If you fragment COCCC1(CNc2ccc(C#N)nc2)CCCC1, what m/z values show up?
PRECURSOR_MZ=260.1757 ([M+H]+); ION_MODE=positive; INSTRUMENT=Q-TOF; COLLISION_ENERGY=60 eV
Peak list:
66.034  0.10
67.054  0.29 [C5H7+]
76.018  0.32 [C5H2N+]
77.038  0.14 [C6H5+]
78.034  0.14 [C5H4N+]
79.054  0.36 [C6H7+]
81.070  0.22 [C6H9+]
91.030  0.10 [C5H3N2+]
91.055  0.08 [C7H7+]
92.036  0.12 [C5H4N2+]
93.045  0.53 [C5H5N2+]
103.029  0.90 [C6H3N2+]
105.045  0.46 [C6H5N2+]
117.032  0.31
120.056  0.32 [C6H6N3+]
132.056  1.00 [C7H6N3+]
CCS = 167.3
